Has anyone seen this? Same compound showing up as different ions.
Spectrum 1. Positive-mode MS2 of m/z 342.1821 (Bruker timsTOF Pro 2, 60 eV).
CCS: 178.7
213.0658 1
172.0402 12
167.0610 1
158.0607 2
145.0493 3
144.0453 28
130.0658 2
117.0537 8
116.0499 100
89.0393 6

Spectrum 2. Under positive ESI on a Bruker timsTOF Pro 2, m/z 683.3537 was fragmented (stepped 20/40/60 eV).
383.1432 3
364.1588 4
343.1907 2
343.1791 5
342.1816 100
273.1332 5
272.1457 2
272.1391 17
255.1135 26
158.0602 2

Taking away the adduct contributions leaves 341.1748 from 342.1821 as [M+H]+, 341.1732 from 683.3537 as [2M+H]+.
Chemical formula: C19H23N3O3
Fragment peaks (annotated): from the [2M+H]+ precursor, 342.1816 C19H24N3O3+, 272.1391 C15H18N3O2+, 255.1135 C15H15N2O2+
Resolved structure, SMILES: CC(C)C(=O)NC1CCCN(C(=O)c2cc(O)nc3ccccc23)C1
Proposed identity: N-[1-(2-hydroxyquinoline-4-carbonyl)piperidin-3-yl]-2-methylpropanamide
